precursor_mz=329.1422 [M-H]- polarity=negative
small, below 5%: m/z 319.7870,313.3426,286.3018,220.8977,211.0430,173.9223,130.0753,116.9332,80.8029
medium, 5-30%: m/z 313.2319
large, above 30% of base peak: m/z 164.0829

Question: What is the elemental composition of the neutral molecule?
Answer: C17H19FN4O2
Question: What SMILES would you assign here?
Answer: CC(NC(=O)Nc1ccnc(C(=O)N(C)C)c1)c1ccc(F)cc1
Question: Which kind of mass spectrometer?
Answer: Bruker timsTOF Pro 2
Question: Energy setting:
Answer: 20 eV
Question: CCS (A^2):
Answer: 196.8
